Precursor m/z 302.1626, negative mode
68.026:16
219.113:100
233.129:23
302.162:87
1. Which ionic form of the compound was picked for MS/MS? [M-H]-
2. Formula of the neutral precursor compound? C15H21N5O2
3. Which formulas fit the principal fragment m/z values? 233.129 C13H17N2O2-; 219.113 C12H15N2O2-; 68.026 C2H2N3-
4. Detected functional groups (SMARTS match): amide; alcohol; piperidine
5. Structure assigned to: 1-(3,5-dimethyl-1H-pyrrole-2-carbonyl)-3-[(1H-1,2,3-triazol-1-yl)methyl]piperidin-3-ol
6. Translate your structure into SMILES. Cc1cc(C)c(C(=O)N2CCCC(O)(Cn3ccnn3)C2)[nH]1
7. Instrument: Bruker timsTOF Pro 2
8. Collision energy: 20 eV
9. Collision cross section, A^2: 179.4
